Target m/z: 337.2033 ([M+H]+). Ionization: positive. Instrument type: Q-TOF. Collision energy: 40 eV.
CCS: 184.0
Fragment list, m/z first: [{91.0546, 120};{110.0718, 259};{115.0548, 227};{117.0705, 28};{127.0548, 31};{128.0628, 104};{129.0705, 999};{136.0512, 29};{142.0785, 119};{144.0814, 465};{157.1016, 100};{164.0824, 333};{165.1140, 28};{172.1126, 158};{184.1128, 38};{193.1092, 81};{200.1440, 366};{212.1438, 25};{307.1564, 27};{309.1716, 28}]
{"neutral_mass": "336.1950", "precursor_ion": "C20H25N4O+", "fragments": "200.1440 C14H18N+, 164.0824 C8H10N3O+, 144.0814 C10H10N+, 129.0705 C10H9+, 110.0718 C5H8N3+", "diagnostic_ions": "91.0546 = benzyl/tropylium", "formula": "C20H24N4O", "rdbe": "11", "groups": "lactam; tertiary amine; benzene ring; pyrazole", "smiles": "Cn1cc(N2CCC(N3Cc4ccccc4C4(CCC4)C3)C2=O)cn1"}
